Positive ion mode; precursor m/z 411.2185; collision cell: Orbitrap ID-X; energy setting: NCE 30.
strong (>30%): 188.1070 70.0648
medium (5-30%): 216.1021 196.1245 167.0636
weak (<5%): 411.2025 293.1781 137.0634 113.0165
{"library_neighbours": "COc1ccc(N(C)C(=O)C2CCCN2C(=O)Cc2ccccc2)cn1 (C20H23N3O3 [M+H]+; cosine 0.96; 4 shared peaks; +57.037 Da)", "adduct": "[M+H]+", "candidate_formulas": "C26H26N4O (+1.4 ppm), C23H27FN4O2 (-1.4 ppm), C17H33Cl2FN6 (-3.8 ppm), C21H26F4N4 (+4.5 ppm); 41 CHNOPSFCl formulas within 5 ppm", "formula": "C23H27FN4O2", "fragments": "216.1021 C13H14NO2+; 188.1070 C12H14NO+; 70.0648 C4H8N+", "diagnostic_ions": "70.0648 = pyrrolinium (proline/pyrrolidine immonium)", "smiles": "O=C(C1CCCN1C(=O)Cc1ccccc1)N1CCCN(c2ncccc2F)CC1"}
